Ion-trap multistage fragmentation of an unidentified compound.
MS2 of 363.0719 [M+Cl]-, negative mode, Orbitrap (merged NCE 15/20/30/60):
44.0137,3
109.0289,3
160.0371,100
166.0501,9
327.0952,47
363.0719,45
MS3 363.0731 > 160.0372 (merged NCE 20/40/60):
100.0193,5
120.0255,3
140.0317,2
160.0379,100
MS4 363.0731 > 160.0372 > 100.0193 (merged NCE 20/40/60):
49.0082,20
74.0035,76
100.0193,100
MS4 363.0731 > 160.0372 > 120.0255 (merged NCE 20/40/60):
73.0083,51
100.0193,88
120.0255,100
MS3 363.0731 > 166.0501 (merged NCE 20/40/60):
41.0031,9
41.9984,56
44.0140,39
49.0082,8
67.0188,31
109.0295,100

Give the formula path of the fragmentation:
C15H15ClF3N2O3- -(C8H10ClNO3)-> C7H5F3N- -(F3H3)-> C7H2N-
C15H15ClF3N2O3- -(C8H10ClNO3)-> C7H5F3N- -(F2H2)-> C7H3FN-
C15H15ClF3N2O3- -(C7H7ClF3N)-> C8H8NO3-
Formula	C15H15F3N2O3
Smiles	c1ccoc1C(O)CCNC(=O)Nc1ccc(C(F)(F)F)cc1
